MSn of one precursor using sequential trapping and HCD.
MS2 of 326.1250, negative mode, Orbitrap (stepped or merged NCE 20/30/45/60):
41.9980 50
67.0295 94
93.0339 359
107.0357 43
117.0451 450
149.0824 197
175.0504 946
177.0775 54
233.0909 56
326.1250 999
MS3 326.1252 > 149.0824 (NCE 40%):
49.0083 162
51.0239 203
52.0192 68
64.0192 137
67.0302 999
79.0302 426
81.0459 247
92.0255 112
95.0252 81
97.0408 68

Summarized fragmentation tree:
C16H16N5O3- -(C9H7NO3)-> C7H9N4-
What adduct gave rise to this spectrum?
[M-H]-
Formula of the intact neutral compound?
C16H17N5O3
Inferred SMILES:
N(C(=O)COc1ccccc1)c1nnc(-c2ccnn2C(C)C)o1
